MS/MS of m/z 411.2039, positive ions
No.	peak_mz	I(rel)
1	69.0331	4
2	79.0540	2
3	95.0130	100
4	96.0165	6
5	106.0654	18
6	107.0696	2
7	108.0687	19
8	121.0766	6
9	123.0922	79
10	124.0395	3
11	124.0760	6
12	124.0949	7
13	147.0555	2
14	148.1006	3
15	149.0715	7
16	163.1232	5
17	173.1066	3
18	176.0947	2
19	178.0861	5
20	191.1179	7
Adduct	[M+H]+
Neutral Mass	410.1954
Candidate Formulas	C10H29F3N10S2 (-1.0 ppm), C22H26N4O4 (+3.0 ppm), C19H36Cl2N2OS (+10.0 ppm); 104 CHNOPSFCl formulas within 10 ppm
Formula	C22H26N4O4
Fragments	149.0715 C8H9N2O+, 123.0922 C7H11N2+, 108.0687 C6H8N2+, 106.0654 C7H8N+, 95.0130 C5H3O2+
Smiles	Cc1ccc(NC(=O)C2CC2)cc1NC(=O)NC1CCN(C(=O)c2ccoc2)CC1
Instrument	Bruker timsTOF Pro 2
Collision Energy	60 eV
Ccs	190.6
